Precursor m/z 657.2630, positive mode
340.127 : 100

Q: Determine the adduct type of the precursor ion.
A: [2M+Na]+
Q: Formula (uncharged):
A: C16H19N3O4
Q: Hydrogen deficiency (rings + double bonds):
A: 9
Q: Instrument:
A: Bruker timsTOF Pro 2
Q: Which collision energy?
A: 60 eV
Q: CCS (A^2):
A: 265.4
